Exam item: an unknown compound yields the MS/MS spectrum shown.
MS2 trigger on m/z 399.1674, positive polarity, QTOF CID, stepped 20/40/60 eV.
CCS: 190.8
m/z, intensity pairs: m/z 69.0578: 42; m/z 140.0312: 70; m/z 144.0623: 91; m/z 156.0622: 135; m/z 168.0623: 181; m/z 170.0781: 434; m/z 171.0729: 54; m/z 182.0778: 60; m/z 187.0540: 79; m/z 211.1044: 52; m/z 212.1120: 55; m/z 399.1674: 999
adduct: [M+H]+
formula: C18H24F2N4O2S
smiles: CC(C)Cn1cnc(S(=O)(=O)N2CCCN(c3ccc(F)c(F)c3)CC2)c1
